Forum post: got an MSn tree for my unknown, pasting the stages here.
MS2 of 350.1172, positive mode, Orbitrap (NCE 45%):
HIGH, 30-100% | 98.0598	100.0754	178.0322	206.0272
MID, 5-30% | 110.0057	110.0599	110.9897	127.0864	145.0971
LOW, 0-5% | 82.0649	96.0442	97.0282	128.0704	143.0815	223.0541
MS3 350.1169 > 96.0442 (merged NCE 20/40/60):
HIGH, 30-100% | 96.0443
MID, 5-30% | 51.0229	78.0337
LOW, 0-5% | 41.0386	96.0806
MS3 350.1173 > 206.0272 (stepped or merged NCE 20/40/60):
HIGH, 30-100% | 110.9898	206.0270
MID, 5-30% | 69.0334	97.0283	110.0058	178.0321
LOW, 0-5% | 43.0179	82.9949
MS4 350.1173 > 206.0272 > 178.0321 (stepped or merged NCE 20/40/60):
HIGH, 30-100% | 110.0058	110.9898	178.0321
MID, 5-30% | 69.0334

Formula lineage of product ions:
C16H20N3O4S+ -(C11H14N2O3S)-> C5H6NO+
C16H20N3O4S+ -(C6H12N2O2)-> C10H8NO2S+ -(CO)-> C9H8NOS+
{"adduct": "[M+H]+", "formula": "C16H19N3O4S", "smiles": "Cc1oc(-c2cccs2)nc1CC(=O)N1CCC(O)(C(N)=O)CC1"}
